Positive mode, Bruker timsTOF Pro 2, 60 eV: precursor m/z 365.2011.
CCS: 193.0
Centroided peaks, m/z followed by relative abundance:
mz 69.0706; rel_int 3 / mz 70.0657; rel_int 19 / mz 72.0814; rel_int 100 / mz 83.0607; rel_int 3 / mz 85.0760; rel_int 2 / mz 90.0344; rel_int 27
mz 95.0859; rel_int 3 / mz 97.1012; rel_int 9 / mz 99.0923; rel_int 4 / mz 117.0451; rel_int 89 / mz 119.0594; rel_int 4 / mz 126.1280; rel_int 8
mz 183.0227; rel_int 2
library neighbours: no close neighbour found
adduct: [M+H]+
candidate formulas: C18H28N4O2S (+1.4 ppm), C23H25FN2O (-3.5 ppm), C17H33ClN2O2S (-3.6 ppm), C20H29ClN2O2 (+5.7 ppm), C19H29N2O3P (+6.2 ppm); 49 CHNOPSFCl formulas within 10 ppm
formula: C18H28N4O2S
fragments: 117.0451 C7H5N2+; 90.0344 C6H4N+; 72.0814 C4H10N+
rdbe: 7
smiles: Cc1ncc(S(=O)(=O)N(CCN(C)C)CC2CCCCC2)cc1C#N
